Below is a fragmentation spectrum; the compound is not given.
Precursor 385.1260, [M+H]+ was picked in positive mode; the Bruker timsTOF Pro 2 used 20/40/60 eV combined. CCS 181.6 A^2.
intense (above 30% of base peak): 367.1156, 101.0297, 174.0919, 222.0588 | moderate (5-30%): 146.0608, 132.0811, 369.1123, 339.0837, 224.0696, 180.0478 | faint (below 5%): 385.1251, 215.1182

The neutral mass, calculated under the [M+H]+ assumption, is 385.1260 - 1.0073 = 384.1187 Da.
Mass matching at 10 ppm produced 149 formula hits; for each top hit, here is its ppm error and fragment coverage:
C16H22FN4O2PS +0.6 ppm, 96%
C15H18F2N6O2S +1.9 ppm, 96%
C17H24N2O4S2 +2.5 ppm, 96%
Result: C17H24N2O4S2 (+2.5 ppm, RDBE 7). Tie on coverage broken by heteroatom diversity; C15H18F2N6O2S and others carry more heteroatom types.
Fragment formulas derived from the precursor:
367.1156 C17H23N2O3S2+, loss of water (H2O)
222.0588 C11H12NO2S+, loss of C6H13NO2S
174.0919 C11H12NO+, loss of C6H13NO3S2
146.0608 C9H8NO+, loss of C8H17NO3S2
101.0297 C4H7NS+, loss of C13H18NO4S
Proposed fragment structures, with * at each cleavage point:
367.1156 *CCC1CSCCN1S(=O)(=O)c1ccc2c(c1)N(C(C)=O)CCC2
174.0919 *c1ccc2c(c1)N(C(C)=O)CCC2
101.0297 *C1CSCCN1*
The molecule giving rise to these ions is CC(=O)N1CCCc2ccc(S(=O)(=O)N3CCSCC3CCO)cc21 (C17H24N2O4S2).
Be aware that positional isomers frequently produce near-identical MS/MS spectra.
